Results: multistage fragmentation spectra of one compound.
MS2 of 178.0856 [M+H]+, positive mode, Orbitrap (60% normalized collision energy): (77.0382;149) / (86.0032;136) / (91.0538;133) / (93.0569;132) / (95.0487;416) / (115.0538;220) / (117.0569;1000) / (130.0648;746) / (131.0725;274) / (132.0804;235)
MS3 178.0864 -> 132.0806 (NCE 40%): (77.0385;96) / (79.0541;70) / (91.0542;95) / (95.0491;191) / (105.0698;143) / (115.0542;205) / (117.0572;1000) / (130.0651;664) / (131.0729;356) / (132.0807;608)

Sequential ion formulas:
C10H12NO2+ -(CH2O2)-> C9H10N+
FORMULA: C10H11NO2
SMILES: c1(NC2(C(=O)O)CC2)ccccc1
NAME: 1-(Phenylamino)cyclopropane-1-carboxylic acid
